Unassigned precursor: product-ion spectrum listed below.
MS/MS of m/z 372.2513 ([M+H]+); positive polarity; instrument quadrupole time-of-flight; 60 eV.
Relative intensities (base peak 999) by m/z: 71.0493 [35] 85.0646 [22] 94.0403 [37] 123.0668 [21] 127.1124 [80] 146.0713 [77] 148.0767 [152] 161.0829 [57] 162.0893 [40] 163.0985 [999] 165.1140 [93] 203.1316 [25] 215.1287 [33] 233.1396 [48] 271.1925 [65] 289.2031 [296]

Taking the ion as [M+H]+, the neutral mass is 372.2513 - 1.0073 = 371.2440 Da.
Q: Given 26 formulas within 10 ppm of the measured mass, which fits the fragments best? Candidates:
C21H32F3NO +1.1 ppm, 93%
C19H29N7O +1.8 ppm, 100%
C23H33NO3 -5.4 ppm, 98%
Tie-break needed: C19H29N7O = C23H33NO3 on fragment coverage. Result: C19H29N7O (+1.8 ppm, RDBE 9).
Candidate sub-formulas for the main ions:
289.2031 C16H25N4O+, loss of C3H5N3
271.1925 C16H23N4+, loss of C3H7N3O
165.1140 C8H13N4+, loss of C11H17N3O
163.0985 C8H11N4+, loss of C11H19N3O
161.0829 C8H9N4+, loss of C11H21N3O
146.0713 C8H8N3+, loss of C11H22N4O
127.1124 C8H15O+, loss of C11H15N7
Fragment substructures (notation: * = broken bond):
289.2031 *C1CCCN1c1nccc(NC2CCCOC2C(C)C)n1
165.1140 *Nc1ccnc(N2CCCC2*)n1
163.0985 *Nc1ccnc(N2CCCC2*)n1
161.0829 *Nc1ccnc(N2CCCC2*)n1
Structure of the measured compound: 2-[2-(4-methyl-4H-1,2,4-triazol-3-yl)pyrrolidin-1-yl]-N-[2-(propan-2-yl)oxan-3-yl]pyrimidin-4-amine, C19H29N7O, O1CCCC(Nc2ccnc(N3CCCC3c3nncn3C)n2)C1C(C)C.
